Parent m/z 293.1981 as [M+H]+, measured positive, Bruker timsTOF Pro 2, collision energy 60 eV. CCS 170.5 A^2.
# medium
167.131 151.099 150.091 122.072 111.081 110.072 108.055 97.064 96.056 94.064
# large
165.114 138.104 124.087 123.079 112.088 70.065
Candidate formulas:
C8H24N10S (+0.7 ppm), C13H29N2O3P (-2.6 ppm), C15H24N4O2 (+3.1 ppm), C14H29ClN2O2 (-3.2 ppm), C10H22F2N8 (-9.3 ppm); 11 CHNOPSFCl formulas within 10 ppm
Neutral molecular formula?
C15H24N4O2
Identify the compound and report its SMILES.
CC(OCC1CC1)C(=O)N1CCn2c(nnc2C(C)C)C1
What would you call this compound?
2-(cyclopropylmethoxy)-1-[3-(propan-2-yl)-5H,6H,7H,8H-[1,2,4]triazolo[4,3-a]pyrazin-7-yl]propan-1-one
